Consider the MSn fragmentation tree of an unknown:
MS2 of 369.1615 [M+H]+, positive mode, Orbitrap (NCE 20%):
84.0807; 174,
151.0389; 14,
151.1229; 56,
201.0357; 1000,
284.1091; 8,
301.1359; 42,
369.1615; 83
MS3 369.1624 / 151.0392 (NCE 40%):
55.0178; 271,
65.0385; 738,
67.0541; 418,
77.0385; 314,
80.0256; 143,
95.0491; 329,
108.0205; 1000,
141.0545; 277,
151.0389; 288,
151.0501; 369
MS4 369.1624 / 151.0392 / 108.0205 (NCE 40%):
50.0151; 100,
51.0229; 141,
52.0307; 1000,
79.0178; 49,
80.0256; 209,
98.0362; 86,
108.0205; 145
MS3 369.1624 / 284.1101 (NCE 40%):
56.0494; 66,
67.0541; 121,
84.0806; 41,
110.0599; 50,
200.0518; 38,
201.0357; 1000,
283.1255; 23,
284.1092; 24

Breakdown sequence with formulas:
C18H23F2N2O4+, minus C10H16F2N2O gives C8H7O3+, minus C2H3O gives C6H4O2+
C18H23F2N2O4+, minus C4H7NO gives C14H16F2NO3+
1. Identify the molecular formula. C18H22F2N2O4
2. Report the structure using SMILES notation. COc1ccc(C(=O)N2CCC(NC(=O)C3CC3)CC2)cc1OC(F)F
